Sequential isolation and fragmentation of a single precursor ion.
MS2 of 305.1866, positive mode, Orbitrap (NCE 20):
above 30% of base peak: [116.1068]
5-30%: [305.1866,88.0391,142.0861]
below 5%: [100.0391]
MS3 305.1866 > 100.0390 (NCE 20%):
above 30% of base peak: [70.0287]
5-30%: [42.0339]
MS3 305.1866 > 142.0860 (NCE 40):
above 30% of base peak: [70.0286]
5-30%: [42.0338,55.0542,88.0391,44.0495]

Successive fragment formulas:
C17H25N2O3+ -(C13H19NO)-> C4H6NO2+
C17H25N2O3+ -(C10H13NO)-> C7H12NO2+
Identify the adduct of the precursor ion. [M+H]+. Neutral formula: C17H24N2O3. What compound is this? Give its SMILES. C(=O)(Nc1cccc2c1OC(C)(C)C2)N1CCOCCC1C.
